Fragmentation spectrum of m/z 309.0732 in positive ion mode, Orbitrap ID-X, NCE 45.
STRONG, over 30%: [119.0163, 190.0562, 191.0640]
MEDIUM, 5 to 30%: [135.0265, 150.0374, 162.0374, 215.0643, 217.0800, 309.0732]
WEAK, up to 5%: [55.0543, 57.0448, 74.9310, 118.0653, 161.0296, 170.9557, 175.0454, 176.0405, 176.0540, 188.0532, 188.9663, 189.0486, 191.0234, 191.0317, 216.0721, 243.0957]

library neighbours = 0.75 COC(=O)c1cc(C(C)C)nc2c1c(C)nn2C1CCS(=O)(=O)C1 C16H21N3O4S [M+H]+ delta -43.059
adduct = [M+H]+
formula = C14H16N2O2S2
rdbe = 8
class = Organonitrogen compounds / Amines
smiles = c1ccc(-c2csc(N(C)C3CCS(=O)(=O)C3)n2)cc1
name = 3-[methyl(4-phenyl(1,3-thiazol-2-yl))amino]thiolane-1,1-dione
